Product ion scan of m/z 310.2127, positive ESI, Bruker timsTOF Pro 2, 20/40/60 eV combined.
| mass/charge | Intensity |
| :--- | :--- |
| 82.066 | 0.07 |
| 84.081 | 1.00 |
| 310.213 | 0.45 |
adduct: [M+H]+
formula: C16H27N3O3
name: 2-cyclopropyl-2-methoxy-1-[4-(1-methylpyrrolidine-2-carbonyl)piperazin-1-yl]ethan-1-one
smiles: COC(C(=O)N1CCN(C(=O)C2CCCN2C)CC1)C1CC1
